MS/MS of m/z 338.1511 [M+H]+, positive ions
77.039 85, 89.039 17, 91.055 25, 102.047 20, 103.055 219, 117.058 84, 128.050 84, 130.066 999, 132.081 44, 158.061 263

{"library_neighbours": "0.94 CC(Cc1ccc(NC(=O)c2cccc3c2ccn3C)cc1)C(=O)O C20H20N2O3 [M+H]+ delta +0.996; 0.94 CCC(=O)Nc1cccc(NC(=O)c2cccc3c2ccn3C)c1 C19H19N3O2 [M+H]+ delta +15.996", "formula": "C19H19N3O3", "fragments": "158.061 C10H8NO+, 130.066 C9H8N+, 128.050 C9H6N+, 117.058 C8H7N+, 77.039 C6H5+", "diagnostic_ions": "91.055 = benzyl/tropylium; 77.039 = phenyl", "rdbe": "12", "groups": "amide; methoxy; carbamate; benzene ring; indole", "smiles": "COC(=O)NCc1ccc(NC(=O)c2cccc3c2ccn3C)cc1", "instrument": "Bruker timsTOF Pro 2", "collision_energy": "60 eV", "ccs": "187.3"}
